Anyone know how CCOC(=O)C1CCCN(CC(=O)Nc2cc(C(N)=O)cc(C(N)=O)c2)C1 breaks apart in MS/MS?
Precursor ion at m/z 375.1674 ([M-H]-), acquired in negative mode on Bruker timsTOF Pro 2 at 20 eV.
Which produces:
mass_to_charge = 178.062 height = 11
mass_to_charge = 204.040 height = 5
mass_to_charge = 235.083 height = 19
mass_to_charge = 329.126 height = 100
mass_to_charge = 375.166 height = 77
CCS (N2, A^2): 199.1
